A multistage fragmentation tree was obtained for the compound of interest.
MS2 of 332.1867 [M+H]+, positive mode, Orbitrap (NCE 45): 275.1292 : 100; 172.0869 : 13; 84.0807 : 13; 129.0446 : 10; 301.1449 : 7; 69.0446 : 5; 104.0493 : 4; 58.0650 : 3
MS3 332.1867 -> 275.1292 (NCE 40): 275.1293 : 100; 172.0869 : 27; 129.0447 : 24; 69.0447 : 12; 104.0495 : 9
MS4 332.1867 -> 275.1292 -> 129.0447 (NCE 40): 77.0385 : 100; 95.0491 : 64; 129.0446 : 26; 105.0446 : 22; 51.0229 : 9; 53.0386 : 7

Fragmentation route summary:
C20H22N5+ -(C3H7N)-> C17H15N4+
Chemical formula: C20H21N5
Proposed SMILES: CN1CCN(c2nnc(-c3ccccc3)c(-c3ccccc3)n2)CC1
